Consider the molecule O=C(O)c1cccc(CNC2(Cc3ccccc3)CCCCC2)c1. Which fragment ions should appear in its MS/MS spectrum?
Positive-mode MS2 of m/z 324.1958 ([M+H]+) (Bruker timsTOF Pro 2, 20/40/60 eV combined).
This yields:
{{324.1954, 3}; {173.1331, 18}; {152.0709, 44}; {135.0444, 99}; {117.0701, 5}; {107.0492, 4}; {105.0701, 14}; {95.0857, 7}; {91.0544, 100}; {81.0696, 4}; {79.0542, 4}; {77.0385, 6}}
